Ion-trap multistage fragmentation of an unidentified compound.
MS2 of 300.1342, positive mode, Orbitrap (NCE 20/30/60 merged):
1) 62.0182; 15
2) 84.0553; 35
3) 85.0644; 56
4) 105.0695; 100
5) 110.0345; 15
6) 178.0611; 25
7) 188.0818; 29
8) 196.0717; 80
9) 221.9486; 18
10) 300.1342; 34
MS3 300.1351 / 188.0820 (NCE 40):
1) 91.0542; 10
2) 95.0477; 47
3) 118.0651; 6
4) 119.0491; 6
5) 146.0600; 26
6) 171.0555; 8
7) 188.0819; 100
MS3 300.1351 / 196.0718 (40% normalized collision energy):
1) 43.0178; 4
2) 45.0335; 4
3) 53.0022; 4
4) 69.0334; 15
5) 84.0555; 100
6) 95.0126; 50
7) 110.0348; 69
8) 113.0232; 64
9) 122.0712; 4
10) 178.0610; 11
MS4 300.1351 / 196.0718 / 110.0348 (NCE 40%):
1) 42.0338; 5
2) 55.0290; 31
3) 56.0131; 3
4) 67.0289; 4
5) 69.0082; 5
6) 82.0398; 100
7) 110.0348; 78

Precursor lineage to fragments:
C16H18N3O3+, minus C6H8O2 gives C10H10N3O+
C16H18N3O3+, minus C8H8 gives C8H10N3O3+, minus C4H6O2 gives C4H4N3O+
- Which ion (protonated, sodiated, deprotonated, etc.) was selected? [M+H]+
- Provide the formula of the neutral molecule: C16H17N3O3
- Propose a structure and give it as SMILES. CC(c1ccccc1)n1ccc(NC(=O)C2(C(=O)O)CC2)n1
